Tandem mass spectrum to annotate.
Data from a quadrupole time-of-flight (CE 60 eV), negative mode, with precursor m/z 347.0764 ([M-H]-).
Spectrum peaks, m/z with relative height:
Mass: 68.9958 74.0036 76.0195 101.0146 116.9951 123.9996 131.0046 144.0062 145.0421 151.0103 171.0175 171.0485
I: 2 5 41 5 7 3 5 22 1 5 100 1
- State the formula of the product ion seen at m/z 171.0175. C7H2F3N2-
- Empirical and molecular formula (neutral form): C16H11F3N4O2
- Total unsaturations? 12
- Compound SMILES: c1(C(=O)Nc2cnc3c(c2)COCC3)cnc(C(F)(F)F)c(C#N)c1
- Putative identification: 5-cyano-N-{5H,7H,8H-pyrano[4,3-b]pyridin-3-yl}-6-(trifluoromethyl)pyridine-3-carboxamide
